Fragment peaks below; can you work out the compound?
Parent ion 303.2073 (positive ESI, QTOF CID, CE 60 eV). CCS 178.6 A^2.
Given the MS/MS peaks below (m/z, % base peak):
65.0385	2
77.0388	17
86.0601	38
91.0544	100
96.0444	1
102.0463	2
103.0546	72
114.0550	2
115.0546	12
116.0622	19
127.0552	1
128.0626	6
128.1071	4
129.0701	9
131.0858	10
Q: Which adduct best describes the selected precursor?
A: [M+H]+
Q: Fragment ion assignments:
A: 116.0622 C9H8+; 103.0546 C8H7+; 91.0544 C7H7+; 86.0601 C4H8NO+; 77.0388 C6H5+
Q: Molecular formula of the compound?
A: C18H26N2O2
Q: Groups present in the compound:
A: amide, benzene ring
Q: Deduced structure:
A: CC(C)NC(=O)CCCC(=O)NCC1(c2ccccc2)CC1
Q: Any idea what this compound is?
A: N'-[(1-phenylcyclopropyl)methyl]-N-(propan-2-yl)pentanediamide
